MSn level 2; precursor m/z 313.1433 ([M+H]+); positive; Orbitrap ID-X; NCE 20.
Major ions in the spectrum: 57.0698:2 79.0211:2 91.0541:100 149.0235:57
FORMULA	C19H20O4
PRECURSOR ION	C19H21O4+
CLASS	Benzene and substituted derivatives / Benzoic acids and derivatives
SMILES	C(CC)COC(=O)c1ccccc1C(=O)OCc1ccccc1
NAME	Benzyl butyl phthalate
